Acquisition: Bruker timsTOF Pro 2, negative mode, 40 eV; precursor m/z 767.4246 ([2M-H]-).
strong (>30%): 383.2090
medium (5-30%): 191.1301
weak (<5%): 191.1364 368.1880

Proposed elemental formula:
C21H28N4O3
Structure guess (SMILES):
COc1ccc(OC)c(CCC(=O)N2CCC(c3n[nH]c(C4CC4)n3)CC2)c1
